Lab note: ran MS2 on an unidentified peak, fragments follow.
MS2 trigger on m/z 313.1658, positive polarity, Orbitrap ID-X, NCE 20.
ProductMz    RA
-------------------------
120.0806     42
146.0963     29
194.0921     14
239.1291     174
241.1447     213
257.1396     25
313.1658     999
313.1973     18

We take [M+H]+, so the intact neutral weighs 313.1658 - 1.0073 = 312.1585 Da.
There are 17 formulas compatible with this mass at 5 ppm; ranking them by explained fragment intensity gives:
C17H20N4O2 -0.3 ppm, 100%
C10H17FN10O +4.6 ppm, 97%
C8H22FN8O2P -0.7 ppm, 92%
Formula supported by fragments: C17H20N4O2, -0.3 ppm, RDBE 10.
Major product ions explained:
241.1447 C14H17N4+, loss of C3H4O2
239.1291 C14H15N4+, loss of C3H6O2
120.0806 C8H10N+, loss of C9H11N3O2
The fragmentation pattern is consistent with CCOC(=O)c1nccc(N2CCCC(c3ccncc3)C2)n1, formula C17H20N4O2.
